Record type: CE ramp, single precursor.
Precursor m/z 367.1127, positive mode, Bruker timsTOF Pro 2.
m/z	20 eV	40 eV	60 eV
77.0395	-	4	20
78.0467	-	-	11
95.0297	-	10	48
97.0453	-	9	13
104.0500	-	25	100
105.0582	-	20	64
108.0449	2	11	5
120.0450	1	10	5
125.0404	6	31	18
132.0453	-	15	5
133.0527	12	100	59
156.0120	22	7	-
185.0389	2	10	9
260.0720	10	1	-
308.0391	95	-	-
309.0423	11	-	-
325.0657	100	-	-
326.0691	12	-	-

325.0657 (C14H14FN2O4S+) dominates at low energy and 104.0500 (C7H6N+) at high energy.
1. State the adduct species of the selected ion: [M+H]+
2. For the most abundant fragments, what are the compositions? 325.0657 C14H14FN2O4S+, 308.0391 C14H11FNO4S+, 133.0527 C8H7NO+, 125.0404 C7H6FO+, 104.0500 C7H6N+, 97.0453 C6H6F+, 95.0297 C6H4F+, 78.0467 C6H6+
3. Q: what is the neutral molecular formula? C17H19FN2O4S
4. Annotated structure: CC(C)NS(=O)(=O)c1ccc(NC(=O)COc2cccc(F)c2)cc1
